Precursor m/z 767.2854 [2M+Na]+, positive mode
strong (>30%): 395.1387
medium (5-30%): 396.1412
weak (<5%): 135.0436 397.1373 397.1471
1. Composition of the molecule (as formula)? C20H21FN2O4
2. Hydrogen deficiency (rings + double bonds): 11
3. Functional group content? amide; methoxy; benzene ring; aryl fluoride
4. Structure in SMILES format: COc1cccc(C(=O)NCC(=O)NC2CCCOc3c(F)cccc32)c1
5. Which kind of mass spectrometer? Bruker timsTOF Pro 2
6. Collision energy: 60 eV
7. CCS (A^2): 266.4
